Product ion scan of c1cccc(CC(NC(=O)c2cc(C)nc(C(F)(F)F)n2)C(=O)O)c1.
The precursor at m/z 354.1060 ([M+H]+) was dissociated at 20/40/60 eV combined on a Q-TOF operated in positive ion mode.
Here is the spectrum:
308.1009 <1.000>  290.0908 <0.522>  103.0546 <0.433>  77.0395 <0.111>  161.0325 <0.107>  118.0659 <0.067>  119.0723 <0.064>  206.0836 <0.038>  120.0060 <0.034>  270.0828 <0.034>  193.0760 <0.026>  179.0606 <0.020>
